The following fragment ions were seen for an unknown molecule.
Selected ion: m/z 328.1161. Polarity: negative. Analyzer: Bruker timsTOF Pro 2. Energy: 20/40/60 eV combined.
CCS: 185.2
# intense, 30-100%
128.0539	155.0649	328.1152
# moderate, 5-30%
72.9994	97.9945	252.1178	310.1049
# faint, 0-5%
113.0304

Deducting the [M-H]- adduct from the precursor gives 328.1161 + 1.0073 = 329.1234 Da.
Mass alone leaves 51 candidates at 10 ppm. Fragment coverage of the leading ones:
C14H23N3O2S2 +0.6 ppm, 100%
C9H24ClN7S2 +3.2 ppm, 94%
C11H21F2N3O4S +3.9 ppm, 94%
C11H22ClF2N5S -5.7 ppm, 94%
C11H25Cl2N5S +7.9 ppm, 94%
Annotation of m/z 310.1049 as C14H20N3OS2- requires C14H23N3O2S2; C9H24ClN7S2 cannot supply it.
Consensus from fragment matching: C14H23N3O2S2 (+0.6 ppm error, RDBE 5).
Annotated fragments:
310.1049 C14H20N3OS2-, loss of water (H2O)
252.1178 C12H18N3OS-, loss of C2H4OS
155.0649 C7H11N2S-, loss of C7H11NO2S
128.0539 C6H10NS-, loss of C8H12N2O2S
97.9945 C3H2N2S-, loss of C11H20NO2S
72.9994 C2H3NS-, loss of C12H19N2O2S
Compound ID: 2,2-dimethyl-N-[5-(2-methylpropyl)-1,3-thiazol-2-yl]-1-oxo-1lambda4-thiomorpholine-4-carboxamide; molecular formula C14H23N3O2S2; SMILES CC(C)Cc1cnc(NC(=O)N2CCS(=O)C(C)(C)C2)s1
